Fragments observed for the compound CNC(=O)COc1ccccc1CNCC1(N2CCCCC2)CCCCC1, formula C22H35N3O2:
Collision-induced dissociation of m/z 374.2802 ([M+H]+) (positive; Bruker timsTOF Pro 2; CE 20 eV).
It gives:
<mz_values>178.087 180.175 289.192 374.281</mz_values>
<intensity_values>0.11 0.95 1.00 0.63</intensity_values>
CCS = 189.4
